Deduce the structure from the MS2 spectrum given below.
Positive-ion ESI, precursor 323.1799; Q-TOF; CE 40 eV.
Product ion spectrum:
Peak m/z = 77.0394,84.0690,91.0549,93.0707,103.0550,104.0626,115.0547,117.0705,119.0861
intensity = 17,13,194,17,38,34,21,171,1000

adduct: [M+H]+
fragments: 119.0861 C9H11+; 117.0705 C9H9+; 91.0549 C7H7+
diagnostic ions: 91.0549 = benzyl/tropylium
formula: C17H26N2O2S
groups: tertiary amine; benzene ring; piperazine
smiles: CCc1ccccc1CN1CCN(C2CCS(=O)(=O)C2)CC1
